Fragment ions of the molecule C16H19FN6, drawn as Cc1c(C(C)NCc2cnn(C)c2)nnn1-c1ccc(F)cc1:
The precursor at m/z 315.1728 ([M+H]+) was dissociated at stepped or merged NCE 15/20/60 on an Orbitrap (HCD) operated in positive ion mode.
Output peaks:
{315.173, 41} C16H20FN6+
{204.093, 197} C11H11FN3+
{176.087, 999}
{175.079, 34}
{161.063, 388}
{160.055, 33}
{148.056, 21}
{136.056, 453}
{135.048, 32}
{133.044, 37}
{123.035, 68}
{113.039, 73}
{112.087, 36} C5H10N3+
{109.045, 25} C7H6F+
{95.060, 893} C5H7N2+
{54.034, 48} C3H4N+
{42.034, 35} C2H4N+
